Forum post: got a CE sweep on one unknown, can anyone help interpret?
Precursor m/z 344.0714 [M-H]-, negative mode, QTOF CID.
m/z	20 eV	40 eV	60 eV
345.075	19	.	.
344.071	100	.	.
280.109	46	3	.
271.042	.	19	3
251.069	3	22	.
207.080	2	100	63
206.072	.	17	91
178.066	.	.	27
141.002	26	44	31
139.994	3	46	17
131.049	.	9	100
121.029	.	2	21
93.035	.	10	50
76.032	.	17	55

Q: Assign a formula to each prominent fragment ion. 141.002 C6H5O2S-, 121.029 C7H5O2-, 93.035 C6H5O-, 76.032 C6H4-
Neutral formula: C16H15N3O4S
Give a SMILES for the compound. CCn1cc2ccc(NS(=O)(=O)c3ccc(C(=O)O)cc3)cc2n1
